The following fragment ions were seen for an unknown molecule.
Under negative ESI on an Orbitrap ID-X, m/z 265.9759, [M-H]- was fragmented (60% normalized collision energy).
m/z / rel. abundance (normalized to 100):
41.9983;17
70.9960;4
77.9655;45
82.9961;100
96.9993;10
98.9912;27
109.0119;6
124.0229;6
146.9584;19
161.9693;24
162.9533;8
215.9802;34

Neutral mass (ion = [M-H]-): 265.9759 + 1.0073 = 266.9832 Da.
Considering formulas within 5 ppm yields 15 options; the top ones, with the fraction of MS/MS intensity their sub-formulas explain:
C8H7F2NO3S2 -1.4 ppm, 100%
C10H5NO6S -2.2 ppm, 67%
C5H5F4NO5S +2.7 ppm, 67%
C11H6FNO2S2 +2.9 ppm, 84%
For C8H7F2NO3S2, m/z 215.9802 corresponds to C7H6NO3S2-; C11H6FNO2S2 offers no such fragment.
Fragment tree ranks C8H7F2NO3S2 first (-1.4 ppm, RDBE 5).
Fragment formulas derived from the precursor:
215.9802 C7H6NO3S2-, loss of CF2
161.9693 C4H4NO2S2-, loss of C4H2F2O
146.9584 C4H3O2S2-, loss of C4H3F2NO
82.9961 C4H3S-, loss of C4H3F2NO3S
77.9655 NO2S-, loss of C8H6F2OS
41.9983 CNO-, loss of C7H6F2O2S2; cyanate
Cleavage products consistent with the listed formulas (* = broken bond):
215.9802 *CC(*)C(=O)NS(=O)(=O)c1cccs1
161.9693 *NS(=O)(=O)c1cccs1
146.9584 *S(=O)(=O)c1cccs1
82.9961 *c1cccs1
Taken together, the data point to O=C(NS(=O)(=O)c1cccs1)C1CC1(F)F (C8H7F2NO3S2).
